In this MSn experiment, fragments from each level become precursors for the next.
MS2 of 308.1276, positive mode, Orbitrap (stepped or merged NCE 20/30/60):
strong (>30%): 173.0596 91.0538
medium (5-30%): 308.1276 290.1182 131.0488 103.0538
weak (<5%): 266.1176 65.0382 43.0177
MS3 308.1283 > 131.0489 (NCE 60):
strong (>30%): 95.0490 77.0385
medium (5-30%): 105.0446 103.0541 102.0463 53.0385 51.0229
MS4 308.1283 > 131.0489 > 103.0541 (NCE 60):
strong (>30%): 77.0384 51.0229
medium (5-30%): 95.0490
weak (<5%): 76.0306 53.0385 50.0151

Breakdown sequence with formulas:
C19H18NO3+ -(C10H11NO2)-> C9H7O+ -(CO)-> C8H7+
ADDUCT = [M+H]+
FORMULA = C19H17NO3
SMILES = CC(=O)C1=C(O)C(=O)N(Cc2ccccc2)C1c1ccccc1
